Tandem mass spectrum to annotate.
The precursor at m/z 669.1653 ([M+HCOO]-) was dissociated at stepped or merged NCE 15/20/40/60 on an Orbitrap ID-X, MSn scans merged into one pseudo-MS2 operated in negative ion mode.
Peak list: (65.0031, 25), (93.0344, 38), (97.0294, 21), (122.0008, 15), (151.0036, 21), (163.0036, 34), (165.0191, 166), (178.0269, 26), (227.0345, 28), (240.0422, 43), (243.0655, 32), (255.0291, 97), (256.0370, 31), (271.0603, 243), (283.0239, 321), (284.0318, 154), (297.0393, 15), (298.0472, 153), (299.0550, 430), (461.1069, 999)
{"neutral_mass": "624.1690", "precursor_ion": "C29H33O18-", "fragments": "461.1069 C22H21O11-; 299.0550 C16H11O6-; 298.0472 C16H10O6-; 271.0603 C15H11O5-; 93.0344 C6H5O-", "diagnostic_ions": "151.0036 = flavonoid A-ring RDA ion (1,3A-)", "formula": "C28H32O16", "rdbe": "13", "class": "Phenylpropanoids and polyketides > Flavonoids > Flavonoid glycosides", "np_class": "Shikimates and Phenylpropanoids / Flavonoids", "groups": "phenol; alcohol; methoxy; glycoside; benzene ring", "name": "Complanatuside", "smiles": "O(c1c(-c2ccc(OC3OC(CO)C(O)C(O)C3O)cc2)oc2cc(OC)cc(O)c2c1=O)C1OC(CO)C(O)C(O)C1O", "reported_from": "Astragalus complanatus, Anthyllis onobrychoides"}
